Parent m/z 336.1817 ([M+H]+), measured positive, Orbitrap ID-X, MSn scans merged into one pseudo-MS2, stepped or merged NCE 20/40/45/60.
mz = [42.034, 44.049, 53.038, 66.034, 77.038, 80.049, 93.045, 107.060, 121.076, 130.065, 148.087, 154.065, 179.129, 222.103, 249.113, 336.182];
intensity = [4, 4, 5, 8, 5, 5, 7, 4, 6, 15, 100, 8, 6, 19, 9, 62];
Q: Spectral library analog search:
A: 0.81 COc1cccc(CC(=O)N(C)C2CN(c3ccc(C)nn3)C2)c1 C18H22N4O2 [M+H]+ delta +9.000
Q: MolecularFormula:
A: C19H21N5O
Q: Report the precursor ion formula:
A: C19H22N5O+
Q: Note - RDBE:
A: 12
Q: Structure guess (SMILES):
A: Cc1ccc(N2CC(N(C)C(=O)Cc3c[nH]c4ccccc34)C2)nn1
Q: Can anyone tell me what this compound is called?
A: 2-(1H-indol-3-yl)-N-methyl-N-[1-(6-methylpyridazin-3-yl)azetidin-3-yl]acetamide
